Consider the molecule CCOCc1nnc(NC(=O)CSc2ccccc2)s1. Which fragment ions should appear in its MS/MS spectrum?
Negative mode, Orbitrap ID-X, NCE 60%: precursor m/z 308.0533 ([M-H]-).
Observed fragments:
Product m/z, Abundance, Annotation
57.9751, 100, CNS-
191.0275, 89, 
109.0110, 58, C6H5S-
149.0057, 54, C8H5OS-
41.0140, 31, 
72.9859, 26, 
117.0451, 22, 
82.0165, 8, 
